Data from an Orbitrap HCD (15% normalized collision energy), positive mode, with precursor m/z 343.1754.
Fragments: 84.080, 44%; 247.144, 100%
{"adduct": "[M+H]+", "formula": "C18H22N4O3", "diagnostic_ions": "84.080 = tetrahydropyridinium (piperidine type)", "groups": "urea; benzene ring; piperidine; pyrimidine", "smiles": "CCOc1ccc(NC(=O)N2CCCC(Oc3ncccn3)C2)cc1"}
